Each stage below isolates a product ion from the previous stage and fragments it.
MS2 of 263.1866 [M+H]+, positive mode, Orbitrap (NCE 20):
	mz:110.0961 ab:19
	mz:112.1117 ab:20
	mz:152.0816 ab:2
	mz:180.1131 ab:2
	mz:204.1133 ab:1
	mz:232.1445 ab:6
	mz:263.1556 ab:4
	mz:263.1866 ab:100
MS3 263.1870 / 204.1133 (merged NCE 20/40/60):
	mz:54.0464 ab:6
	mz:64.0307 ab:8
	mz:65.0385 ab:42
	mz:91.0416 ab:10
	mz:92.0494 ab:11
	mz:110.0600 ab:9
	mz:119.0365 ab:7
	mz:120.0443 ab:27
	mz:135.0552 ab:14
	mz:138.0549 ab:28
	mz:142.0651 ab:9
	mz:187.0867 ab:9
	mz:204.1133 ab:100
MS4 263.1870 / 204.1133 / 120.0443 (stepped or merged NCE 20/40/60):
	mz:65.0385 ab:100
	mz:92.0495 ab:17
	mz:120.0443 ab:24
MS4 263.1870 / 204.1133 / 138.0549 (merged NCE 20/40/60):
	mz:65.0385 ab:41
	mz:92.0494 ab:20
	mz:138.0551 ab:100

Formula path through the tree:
C14H23N4O+, minus C3H9N gives C11H14N3O+, minus C4H8N2 gives C7H6NO+
Formula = C14H22N4O
Smiles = n1ccc(C(=O)NC2CCN(C)C(C)C2)cc1CN
